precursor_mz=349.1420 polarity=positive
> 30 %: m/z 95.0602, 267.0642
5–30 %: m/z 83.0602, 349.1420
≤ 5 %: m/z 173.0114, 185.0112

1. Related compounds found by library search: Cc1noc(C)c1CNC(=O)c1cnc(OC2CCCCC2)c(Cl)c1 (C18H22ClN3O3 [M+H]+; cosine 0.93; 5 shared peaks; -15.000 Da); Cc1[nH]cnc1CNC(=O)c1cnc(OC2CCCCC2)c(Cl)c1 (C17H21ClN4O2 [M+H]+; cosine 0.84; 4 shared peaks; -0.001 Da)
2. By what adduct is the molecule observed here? [M+H]+
3. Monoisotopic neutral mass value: 348.1353
4. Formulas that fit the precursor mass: C17H20F4O3 (-0.4 ppm), C17H21ClN4O2 (-1.7 ppm), C18H24N2OS2 (+4.9 ppm); 44 CHNOPSFCl formulas within 5 ppm
5. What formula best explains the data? C17H21ClN4O2
6. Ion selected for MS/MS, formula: C17H22ClN4O2+
7. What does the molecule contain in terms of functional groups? amide; pyridine; pyrazole; aryl chloride
8. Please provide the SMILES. Cc1[nH]ncc1CNC(=O)c1cnc(OC2CCCCC2)c(Cl)c1
9. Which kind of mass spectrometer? Orbitrap ID-X
10. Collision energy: 20% (normalized)
